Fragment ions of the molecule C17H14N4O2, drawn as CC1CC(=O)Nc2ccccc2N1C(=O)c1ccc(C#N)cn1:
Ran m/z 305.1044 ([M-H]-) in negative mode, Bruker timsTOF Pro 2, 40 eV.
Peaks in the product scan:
#Peak m/z, intensity %, label
103.030, 52, C6H3N2-
117.045, 19, C7H5N2-
131.062, 17, C8H7N2-
132.033, 5, C7H4N2O-
133.041, 79, C7H5N2O-
156.033, 4, C9H4N2O-
159.056, 35, C9H7N2O-
192.057, 24, C12H6N3-
210.067, 3, C12H8N3O-
218.072, 10, C14H8N3-
219.068, 81, C13H7N4-
220.052, 32, C13H6N3O-
233.082, 4, C14H9N4-
235.063, 100, C13H7N4O-
235.100, 3, C14H11N4-
237.078, 10, C13H9N4O-
243.068, 5, C15H7N4-
245.083, 35, C15H9N4-
263.057, 3, C14H7N4O2-
263.094, 14, C15H11N4O-
Collision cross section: 168.8
